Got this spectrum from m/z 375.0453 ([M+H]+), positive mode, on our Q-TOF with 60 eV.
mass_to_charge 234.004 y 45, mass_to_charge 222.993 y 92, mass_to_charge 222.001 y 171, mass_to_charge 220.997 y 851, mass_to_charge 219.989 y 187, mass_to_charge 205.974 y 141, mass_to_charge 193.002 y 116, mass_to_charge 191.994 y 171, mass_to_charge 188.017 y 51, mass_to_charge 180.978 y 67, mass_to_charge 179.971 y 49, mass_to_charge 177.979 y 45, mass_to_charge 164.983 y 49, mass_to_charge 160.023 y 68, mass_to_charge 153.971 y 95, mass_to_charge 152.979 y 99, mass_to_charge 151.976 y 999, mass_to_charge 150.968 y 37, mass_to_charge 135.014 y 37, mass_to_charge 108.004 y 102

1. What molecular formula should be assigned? C15H13F3N2O2S2
2. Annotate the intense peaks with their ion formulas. 234.004 C11H8NOS2+, 219.989 C10H6NOS2+
3. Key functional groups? amide; benzene ring; thiophene; thiazole; trifluoromethyl
4. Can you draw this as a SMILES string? Cc1nc2c(cc(OCC(=O)N(C)CC(F)(F)F)c3ccsc32)s1
